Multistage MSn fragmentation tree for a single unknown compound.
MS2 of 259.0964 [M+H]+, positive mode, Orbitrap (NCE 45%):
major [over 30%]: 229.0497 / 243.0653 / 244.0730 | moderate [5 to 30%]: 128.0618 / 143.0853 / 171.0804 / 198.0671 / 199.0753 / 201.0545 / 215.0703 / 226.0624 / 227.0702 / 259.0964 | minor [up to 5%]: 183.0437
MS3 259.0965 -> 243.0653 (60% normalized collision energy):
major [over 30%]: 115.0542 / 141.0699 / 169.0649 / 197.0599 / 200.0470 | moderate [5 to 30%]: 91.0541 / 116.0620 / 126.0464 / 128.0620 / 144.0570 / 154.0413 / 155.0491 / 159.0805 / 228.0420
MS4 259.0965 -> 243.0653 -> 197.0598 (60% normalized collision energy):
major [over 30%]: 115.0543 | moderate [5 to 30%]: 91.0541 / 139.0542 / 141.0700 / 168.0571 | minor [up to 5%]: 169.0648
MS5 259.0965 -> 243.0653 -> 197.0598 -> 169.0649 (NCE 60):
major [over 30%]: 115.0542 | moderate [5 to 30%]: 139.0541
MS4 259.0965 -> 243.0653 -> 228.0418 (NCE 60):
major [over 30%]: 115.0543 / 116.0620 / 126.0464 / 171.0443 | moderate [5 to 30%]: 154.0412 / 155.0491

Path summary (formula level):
C15H15O4+ -(CH4)-> C14H11O4+ -(CH2O2)-> C13H9O2+ -(CO)-> C12H9O+
C15H15O4+ -(CH4)-> C14H11O4+ -(CH3)-> C13H8O4+
FORMULA	C15H14O4
CLASS	Phenylpropanoids and polyketides > Coumarins and derivatives > Pyranocoumarins
SMILES	COc1c2c(cc3ccc(=O)oc13)C=CC(C)(C)O2
NAME	Luvangetin
